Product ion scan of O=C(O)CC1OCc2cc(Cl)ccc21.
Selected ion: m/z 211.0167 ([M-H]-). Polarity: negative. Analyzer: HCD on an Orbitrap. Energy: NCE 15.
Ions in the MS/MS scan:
126.9952 ... 0.09
137.0161 ... 0.05
139.0324 ... 0.09
167.0267 ... 1.00
211.0166 ... 0.33
